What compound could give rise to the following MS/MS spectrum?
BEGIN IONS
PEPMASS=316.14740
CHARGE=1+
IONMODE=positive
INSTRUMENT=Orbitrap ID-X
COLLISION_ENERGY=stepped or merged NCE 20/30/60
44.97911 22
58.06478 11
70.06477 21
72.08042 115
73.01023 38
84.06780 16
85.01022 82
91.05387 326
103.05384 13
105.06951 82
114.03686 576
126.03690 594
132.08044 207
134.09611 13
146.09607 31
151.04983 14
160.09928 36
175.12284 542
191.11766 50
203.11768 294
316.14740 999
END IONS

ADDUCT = [M+H]+
NEUTRAL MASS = 315.1405
PRECURSOR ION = C17H22N3OS+
DIAGNOSTIC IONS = 91.05387 = benzyl/tropylium
FORMULA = C17H21N3OS
RDBE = 9
SMILES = Cc1nc(C)c(CN2CCN(Cc3ccccc3)C(=O)C2)s1
